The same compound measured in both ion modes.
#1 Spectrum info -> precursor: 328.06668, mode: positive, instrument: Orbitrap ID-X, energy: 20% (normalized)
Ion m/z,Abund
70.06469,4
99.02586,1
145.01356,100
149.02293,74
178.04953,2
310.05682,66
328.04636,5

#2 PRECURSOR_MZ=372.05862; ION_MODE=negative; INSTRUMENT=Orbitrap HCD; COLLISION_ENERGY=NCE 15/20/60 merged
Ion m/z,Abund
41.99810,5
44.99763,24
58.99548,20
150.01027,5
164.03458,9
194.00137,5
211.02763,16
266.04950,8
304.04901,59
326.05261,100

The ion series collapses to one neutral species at 327.0594 from 328.06668 as [M+H]+; 327.0604 from 372.05862 as [M+HCOO]-.
Formula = C14H17NO4S2
Fragments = from the [M+HCOO]- precursor, 326.05261 C14H16NO4S2-, 266.04950 C12H12NO4S-, 58.99548 C2H3S-, 44.99763 CHO2-, 41.99810 CNO-
Smiles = C1CSCC(O)(CNC(=O)c2ccc3c(c2)OCO3)CS1
